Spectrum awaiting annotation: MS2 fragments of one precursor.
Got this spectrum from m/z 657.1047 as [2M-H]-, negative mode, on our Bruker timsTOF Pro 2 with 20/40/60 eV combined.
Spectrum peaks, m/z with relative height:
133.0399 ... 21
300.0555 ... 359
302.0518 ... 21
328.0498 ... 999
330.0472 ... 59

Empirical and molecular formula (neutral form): C16H12ClN3O3
Resolved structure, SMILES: O=C(NCc1cccc(Cl)c1)c1ccc2[nH]c(=O)c(=O)[nH]c2c1
